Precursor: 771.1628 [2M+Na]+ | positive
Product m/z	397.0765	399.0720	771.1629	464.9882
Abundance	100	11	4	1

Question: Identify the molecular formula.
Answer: C17H18N4O2S2
Question: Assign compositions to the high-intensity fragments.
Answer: 397.0765 C17H18N4NaO2S2+
Question: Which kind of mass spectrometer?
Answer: Bruker timsTOF Pro 2
Question: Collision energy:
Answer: 20 eV
Question: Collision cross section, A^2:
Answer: 246.1
